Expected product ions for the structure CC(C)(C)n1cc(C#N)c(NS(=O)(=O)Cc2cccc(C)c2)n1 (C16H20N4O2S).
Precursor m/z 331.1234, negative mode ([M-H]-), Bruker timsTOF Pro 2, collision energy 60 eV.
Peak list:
90.0102 | 100 <C4N3->,
147.0674 | 68 <C7H7N4->,
106.0292 | 36,
91.0180 | 31,
77.0155 | 3 <C4HN2->,
116.0240 | 3
Collision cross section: 183.4
